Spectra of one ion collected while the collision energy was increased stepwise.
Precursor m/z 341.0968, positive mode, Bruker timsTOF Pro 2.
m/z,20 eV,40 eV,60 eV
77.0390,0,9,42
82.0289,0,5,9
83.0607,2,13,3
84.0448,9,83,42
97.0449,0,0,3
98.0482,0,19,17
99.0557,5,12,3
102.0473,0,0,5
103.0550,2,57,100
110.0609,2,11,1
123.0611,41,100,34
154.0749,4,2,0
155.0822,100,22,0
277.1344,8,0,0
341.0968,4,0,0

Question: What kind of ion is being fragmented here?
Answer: [M+H]+
Question: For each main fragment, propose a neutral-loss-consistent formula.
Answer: 123.0611 C8H8F+; 99.0557 C4H7N2O+; 98.0482 C4H6N2O+; 84.0448 C4H6NO+; 83.0607 C4H7N2+; 77.0390 C6H5+
Question: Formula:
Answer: C15H17FN2O4S
Question: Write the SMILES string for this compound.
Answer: Cc1cc(NC(=O)C(C)S(=O)(=O)C(C)c2ccccc2F)on1
